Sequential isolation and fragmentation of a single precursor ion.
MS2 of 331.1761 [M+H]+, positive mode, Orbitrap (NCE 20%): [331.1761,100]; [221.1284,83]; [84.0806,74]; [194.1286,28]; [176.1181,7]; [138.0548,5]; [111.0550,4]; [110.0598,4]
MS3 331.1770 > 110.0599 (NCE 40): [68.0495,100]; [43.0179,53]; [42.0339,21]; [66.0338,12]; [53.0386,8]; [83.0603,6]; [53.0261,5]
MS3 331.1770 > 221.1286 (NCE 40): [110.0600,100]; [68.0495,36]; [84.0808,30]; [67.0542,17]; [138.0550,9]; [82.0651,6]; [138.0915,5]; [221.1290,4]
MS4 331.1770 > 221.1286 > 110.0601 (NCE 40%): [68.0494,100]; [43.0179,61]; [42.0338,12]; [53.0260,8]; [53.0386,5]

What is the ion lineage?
C17H23N4O3+ -(C11H15N3O2)-> C6H8NO+
C17H23N4O3+ -(C5H6N2O)-> C12H17N2O2+ -(C6H9NO)-> C6H8NO+
{"formula": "C17H22N4O3", "smiles": "Cc1ccc(OCC2CCN(C(=O)Cc3c(C)noc3C)C2)nn1"}
